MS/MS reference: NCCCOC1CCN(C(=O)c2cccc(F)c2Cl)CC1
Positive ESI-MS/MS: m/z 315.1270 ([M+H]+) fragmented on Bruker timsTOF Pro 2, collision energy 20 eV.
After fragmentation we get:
tall, > 30 %: 156.985 [C7H3ClFO+]; 240.059 [C12H12ClFNO+]; 315.128 [C15H21ClFN2O2+]. medium, 5–30 %: 88.076 [C4H10NO+]. short, ≤ 5 %: 76.077 [C3H10NO+]; 228.059 [C11H12ClFNO+].
CCS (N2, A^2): 167.6
